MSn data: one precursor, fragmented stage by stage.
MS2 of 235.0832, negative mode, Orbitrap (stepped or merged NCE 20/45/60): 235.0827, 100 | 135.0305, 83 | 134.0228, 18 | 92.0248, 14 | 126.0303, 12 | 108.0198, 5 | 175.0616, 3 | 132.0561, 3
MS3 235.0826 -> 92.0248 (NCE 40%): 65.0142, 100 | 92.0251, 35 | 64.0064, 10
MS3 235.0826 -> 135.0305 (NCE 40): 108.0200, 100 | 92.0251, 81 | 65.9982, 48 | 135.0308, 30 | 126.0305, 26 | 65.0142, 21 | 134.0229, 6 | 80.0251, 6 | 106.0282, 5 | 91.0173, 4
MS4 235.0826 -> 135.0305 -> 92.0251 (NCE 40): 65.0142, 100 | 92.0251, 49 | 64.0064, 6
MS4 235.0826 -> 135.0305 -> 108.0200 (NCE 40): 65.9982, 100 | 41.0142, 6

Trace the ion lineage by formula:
C10H11N4O3- -(C5H8O2)-> C5H3N4O- -(CHNO)-> C4H2N3-
C10H11N4O3- -(C5H8O2)-> C5H3N4O- -(CHN)-> C4H2N3O-
- Name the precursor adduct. [M-H]-
- What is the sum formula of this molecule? C10H12N4O3
- Please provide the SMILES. O=c1nc[nH]c2c1ncn2C1CCC(CO)O1
- Putative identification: didanosine
